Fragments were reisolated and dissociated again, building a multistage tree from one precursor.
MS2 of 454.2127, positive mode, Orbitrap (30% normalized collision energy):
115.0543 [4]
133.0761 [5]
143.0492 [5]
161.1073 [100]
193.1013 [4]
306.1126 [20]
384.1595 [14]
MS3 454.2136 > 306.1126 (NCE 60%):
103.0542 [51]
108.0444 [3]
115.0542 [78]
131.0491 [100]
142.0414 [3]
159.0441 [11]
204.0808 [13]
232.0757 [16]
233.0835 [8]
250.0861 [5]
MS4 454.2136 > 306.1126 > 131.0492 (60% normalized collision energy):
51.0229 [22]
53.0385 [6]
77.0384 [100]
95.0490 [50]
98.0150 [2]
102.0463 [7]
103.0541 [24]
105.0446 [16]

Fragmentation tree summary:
C28H28N3O3+ -(C9H12N2)-> C19H16NO3+ -(C10H9NO2)-> C9H7O+
{"adduct": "[M+H]+", "formula": "C28H27N3O3", "smiles": "CCOc1ccc(N2C(=O)C3C(c4ccccc4)N4CCCN4C3(c3ccccc3)C2=O)cc1"}
